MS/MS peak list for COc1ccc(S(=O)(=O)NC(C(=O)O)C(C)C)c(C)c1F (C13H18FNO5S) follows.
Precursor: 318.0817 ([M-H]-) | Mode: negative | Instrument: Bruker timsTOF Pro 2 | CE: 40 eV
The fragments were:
# 30-100%
119.051 [C8H7O-] 139.044 139.057 [C8H8FO-] 218.030 [C8H9FNO3S-]
# 5-30%
89.040 [C7H5-] 91.056 [C7H7-] 104.027 [C7H4O-] 124.033 [C7H5FO-] 203.006 [C7H6FNO3S-] 203.018
CCS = 168.5
